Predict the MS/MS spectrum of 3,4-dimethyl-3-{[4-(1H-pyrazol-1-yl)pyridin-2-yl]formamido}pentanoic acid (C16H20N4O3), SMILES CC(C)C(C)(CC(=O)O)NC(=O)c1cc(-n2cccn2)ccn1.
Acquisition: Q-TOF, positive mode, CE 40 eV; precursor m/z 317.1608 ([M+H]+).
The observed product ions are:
<mass_to_charge>144.056 172.051 162.067 189.077 83.086 111.081 171.067 87.081</mass_to_charge>
<int>100 12 7 7 4 3 3 2</int>
<assignment>"C8H6N3+" "C9H6N3O+" "" "C9H9N4O+" "C6H11+" "C7H11O+" "C9H7N4+" "C5H11O+"</assignment>
